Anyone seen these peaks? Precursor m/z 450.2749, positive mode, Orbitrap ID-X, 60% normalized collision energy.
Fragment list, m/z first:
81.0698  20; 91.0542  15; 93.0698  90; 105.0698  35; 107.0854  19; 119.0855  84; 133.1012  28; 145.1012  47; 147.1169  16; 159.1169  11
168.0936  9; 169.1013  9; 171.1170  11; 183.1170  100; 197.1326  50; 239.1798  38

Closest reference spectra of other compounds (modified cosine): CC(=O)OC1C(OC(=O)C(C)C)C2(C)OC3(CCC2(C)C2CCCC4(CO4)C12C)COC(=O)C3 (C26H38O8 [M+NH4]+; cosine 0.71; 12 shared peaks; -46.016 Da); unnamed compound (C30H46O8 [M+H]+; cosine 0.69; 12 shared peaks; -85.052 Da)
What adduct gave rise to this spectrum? [M+H]+
Which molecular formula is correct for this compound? C27H35N3O3
Assign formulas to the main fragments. 239.1798 C18H23+, 197.1326 C15H17+, 183.1170 C14H15+, 145.1012 C11H13+, 133.1012 C10H13+, 119.0855 C9H11+, 105.0698 C8H9+, 93.0698 C7H9+
Predicted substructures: amide; imide; urea; benzene ring; piperidine
Translate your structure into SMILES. Cc1ccc(C23CC4CC(CC(C(=O)N5CCC6(CC5)NC(=O)N(C)C6=O)(C4)C2)C3)cc1C
